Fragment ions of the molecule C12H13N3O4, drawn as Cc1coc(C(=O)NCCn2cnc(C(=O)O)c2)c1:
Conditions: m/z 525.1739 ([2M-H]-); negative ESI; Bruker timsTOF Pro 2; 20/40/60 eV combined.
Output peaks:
{"peaks": [[67.0308, 0.04], [111.0203, 0.59], [191.0822, 0.05], [218.0936, 0.08], [262.0839, 1.00]]}
